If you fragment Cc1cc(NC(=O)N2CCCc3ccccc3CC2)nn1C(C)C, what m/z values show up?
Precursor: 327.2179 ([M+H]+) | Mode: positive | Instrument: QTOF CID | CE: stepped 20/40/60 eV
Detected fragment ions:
Large (over 30%) at m/z 124.051 162.129 327.219.
Medium (5 to 30%) at m/z 91.055 105.071 117.071 119.086 145.102 166.098.
Small (up to 5%) at m/z 96.056 115.055 188.108.
CCS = 178.0
